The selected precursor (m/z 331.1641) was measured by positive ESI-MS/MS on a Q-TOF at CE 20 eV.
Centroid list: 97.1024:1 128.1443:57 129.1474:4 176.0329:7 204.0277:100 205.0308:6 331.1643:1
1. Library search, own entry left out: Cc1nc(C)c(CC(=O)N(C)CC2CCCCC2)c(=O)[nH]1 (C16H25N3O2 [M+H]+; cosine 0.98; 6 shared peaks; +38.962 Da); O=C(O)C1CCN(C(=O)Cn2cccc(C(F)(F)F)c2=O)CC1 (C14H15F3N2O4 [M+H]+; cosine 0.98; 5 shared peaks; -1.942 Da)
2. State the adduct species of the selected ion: [M+H]+
3. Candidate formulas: C16H21F3N2O2 (+4.0 ppm), C18H28ClFS (-4.9 ppm), C13H25F3N2O2S (-6.2 ppm), C9H18F4N8O (+8.6 ppm), C17H27ClO4 (-9.0 ppm); 45 CHNOPSFCl formulas within 10 ppm
4. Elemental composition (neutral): C16H21F3N2O2
5. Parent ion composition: C16H22F3N2O2+
6. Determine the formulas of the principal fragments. 204.0277 C8H5F3NO2+; 176.0329 C7H5F3NO+; 128.1443 C8H18N+
7. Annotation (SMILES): CC1CCC(N(C)C(=O)Cn2cc(C(F)(F)F)ccc2=O)CC1
